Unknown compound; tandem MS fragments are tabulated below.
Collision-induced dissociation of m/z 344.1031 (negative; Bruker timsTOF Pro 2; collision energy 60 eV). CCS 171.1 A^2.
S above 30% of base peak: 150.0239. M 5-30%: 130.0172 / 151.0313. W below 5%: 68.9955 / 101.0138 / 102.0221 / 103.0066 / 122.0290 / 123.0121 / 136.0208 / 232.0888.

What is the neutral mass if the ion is [M-H]-? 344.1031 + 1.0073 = 345.1104 Da.
76 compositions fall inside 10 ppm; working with C15H15F4N3O2 (+1.0 ppm; RDBE 8).
Sub-formulas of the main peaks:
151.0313 C7H4FN2O-, loss of C8H10F3NO
150.0239 C7H3FN2O-, loss of C8H11F3NO
130.0172 C7H2N2O-, loss of C8H12F4NO
122.0290 C6H3FN2-, loss of C9H11F3NO2
Explained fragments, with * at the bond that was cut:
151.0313 *Nc1nc2cc(F)ccc2o1
150.0239 *Nc1nc2cc(F)ccc2o1
130.0172 *Nc1nc2cc(*)ccc2o1
Our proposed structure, CC(=O)N1CC(Nc2nc3cc(F)ccc3o2)CCC1C(F)(F)F, matches the formula C15H15F4N3O2.
